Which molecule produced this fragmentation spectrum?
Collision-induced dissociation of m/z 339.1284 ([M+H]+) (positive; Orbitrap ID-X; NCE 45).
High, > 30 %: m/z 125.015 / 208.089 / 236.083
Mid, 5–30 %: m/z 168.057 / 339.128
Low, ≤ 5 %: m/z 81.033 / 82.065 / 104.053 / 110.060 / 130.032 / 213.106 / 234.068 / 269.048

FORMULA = C17H23ClN2OS
SMILES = O=C(C1CCCN(Cc2ccccc2Cl)C1)N1CCSCC1
